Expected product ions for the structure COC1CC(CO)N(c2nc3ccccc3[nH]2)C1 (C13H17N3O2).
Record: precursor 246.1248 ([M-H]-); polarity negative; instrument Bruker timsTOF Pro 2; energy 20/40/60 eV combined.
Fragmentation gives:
| peak_mz | rel_int |
| --- | --- |
| 246.1254 | 100 |
| 184.0887 | 33 |
| 196.0885 | 30 |
| 214.0994 | 25 |
| 132.0564 | 15 |
| 182.0727 | 13 |
| 142.0411 | 11 |
| 168.0567 | 8 |
| 131.0499 | 8 |
| 181.0648 | 8 |
| 244.1100 | 7 |
| 228.1152 | 7 |
